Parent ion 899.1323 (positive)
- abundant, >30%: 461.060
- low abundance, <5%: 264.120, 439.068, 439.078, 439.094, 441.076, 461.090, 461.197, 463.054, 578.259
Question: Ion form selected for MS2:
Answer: [2M+Na]+
Question: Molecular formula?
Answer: C22H18N2O4S2
Question: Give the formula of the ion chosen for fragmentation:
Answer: C44H36N4NaO8S4+
Question: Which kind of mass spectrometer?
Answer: Bruker timsTOF Pro 2
Question: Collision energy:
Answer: 60 eV
Question: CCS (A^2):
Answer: 286.8
